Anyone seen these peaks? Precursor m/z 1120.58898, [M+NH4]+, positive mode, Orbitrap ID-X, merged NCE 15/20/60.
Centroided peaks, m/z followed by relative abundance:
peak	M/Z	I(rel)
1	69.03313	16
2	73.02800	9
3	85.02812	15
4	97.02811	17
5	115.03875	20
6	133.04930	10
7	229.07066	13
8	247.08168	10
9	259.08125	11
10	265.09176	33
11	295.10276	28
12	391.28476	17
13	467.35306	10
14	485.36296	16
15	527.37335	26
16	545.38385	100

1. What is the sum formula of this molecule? C54H86O23
2. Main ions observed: 545.38385 C33H53O6+; 527.37335 C33H51O5+; 485.36296 C31H49O4+; 295.10276 C11H19O9+; 265.09176 C10H17O8+; 115.03875 C5H7O3+; 97.02811 C5H5O2+; 69.03313 C4H5O+
3. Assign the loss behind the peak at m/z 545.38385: C21H37NO17
4. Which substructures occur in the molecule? ester, alcohol, glycoside, steroid-type tetracycle
5. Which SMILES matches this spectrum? C=C(C)C(C)C1OC23CC4(CO2)C(CCC2C5(C)CCC(OC6OCC(O)C(OC7OC(CO)C(O)C(OC8OCC(O)C(O)C8O)C7O)C6OC6OC(CO)C(O)C6O)C(C)(C)C5CCC24C)C3C(C)(O)C1OC(C)=O
